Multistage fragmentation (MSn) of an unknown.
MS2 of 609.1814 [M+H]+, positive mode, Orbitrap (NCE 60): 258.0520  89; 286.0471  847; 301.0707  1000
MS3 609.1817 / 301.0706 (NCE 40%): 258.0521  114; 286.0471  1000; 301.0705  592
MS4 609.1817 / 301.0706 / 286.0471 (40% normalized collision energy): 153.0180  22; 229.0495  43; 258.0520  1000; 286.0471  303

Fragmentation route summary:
C28H33O15+, minus C12H20O9 gives C16H13O6+, minus CH3 gives C15H10O6+
What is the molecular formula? C28H32O15
Which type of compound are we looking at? Phenylpropanoids and polyketides > Flavonoids
Suggested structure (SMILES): COc1ccc(-c2cc(=O)c3c(O)cc(OC4OC(CO)C(O)C(O)C4OC4OC(C)C(O)C(O)C4O)cc3o2)cc1O
Q: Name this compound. Neodiosmin
